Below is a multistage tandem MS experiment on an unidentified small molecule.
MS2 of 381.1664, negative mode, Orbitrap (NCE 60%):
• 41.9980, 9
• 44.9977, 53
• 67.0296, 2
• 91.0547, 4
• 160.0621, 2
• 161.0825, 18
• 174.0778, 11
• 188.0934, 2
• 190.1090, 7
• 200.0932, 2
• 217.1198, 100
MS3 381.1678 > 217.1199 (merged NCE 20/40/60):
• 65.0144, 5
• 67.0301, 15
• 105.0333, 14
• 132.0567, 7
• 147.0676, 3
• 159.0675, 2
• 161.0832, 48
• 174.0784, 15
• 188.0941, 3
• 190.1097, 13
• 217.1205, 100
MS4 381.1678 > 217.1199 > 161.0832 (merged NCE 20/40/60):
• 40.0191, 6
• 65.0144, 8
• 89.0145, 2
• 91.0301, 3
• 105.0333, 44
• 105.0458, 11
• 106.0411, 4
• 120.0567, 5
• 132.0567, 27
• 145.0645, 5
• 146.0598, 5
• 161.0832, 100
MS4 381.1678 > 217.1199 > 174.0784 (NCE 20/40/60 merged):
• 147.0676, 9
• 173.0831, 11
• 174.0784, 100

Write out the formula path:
C19H21N6O3- -(C9H8O3)-> C10H13N6- -(C2H4N2)-> C8H9N4-
C19H21N6O3- -(C9H8O3)-> C10H13N6- -(C2H5N)-> C8H8N5-
{"adduct": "[M+HCOO]-", "formula": "C18H20N6O", "smiles": "Cc1nc(NCCNC(=O)Cc2ccccc2)cc(-n2cccn2)n1"}
